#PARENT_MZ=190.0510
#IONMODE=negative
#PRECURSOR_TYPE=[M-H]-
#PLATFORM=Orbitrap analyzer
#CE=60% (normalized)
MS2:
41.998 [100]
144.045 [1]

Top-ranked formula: C10H9NO3
For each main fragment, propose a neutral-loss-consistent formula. 41.998 CNO-
Notable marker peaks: 41.998 = cyanate
Give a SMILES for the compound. c1cccc2c1C(=O)NC2CC(=O)O
